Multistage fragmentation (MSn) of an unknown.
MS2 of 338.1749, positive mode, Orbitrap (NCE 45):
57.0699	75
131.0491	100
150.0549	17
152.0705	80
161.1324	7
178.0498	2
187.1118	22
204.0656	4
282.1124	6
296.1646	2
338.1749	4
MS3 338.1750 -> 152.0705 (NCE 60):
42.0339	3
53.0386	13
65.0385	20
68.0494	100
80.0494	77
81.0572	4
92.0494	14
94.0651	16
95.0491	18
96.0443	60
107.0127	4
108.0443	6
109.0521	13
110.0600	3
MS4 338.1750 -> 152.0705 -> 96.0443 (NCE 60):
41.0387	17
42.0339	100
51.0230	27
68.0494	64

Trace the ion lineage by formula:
C21H24NO3+ -(C13H14O)-> C8H10NO2+ -(C3H4O)-> C5H6NO+
{"adduct": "[M+H]+", "formula": "C21H23NO3", "smiles": "CC(C)(C)c1ccc(C=CC(=O)Nc2ccc3c(c2)OCCO3)cc1", "name": "3-(4-tert-butylphenyl)-N-(2,3-dihydro-1,4-benzodioxin-6-yl)prop-2-enamide"}
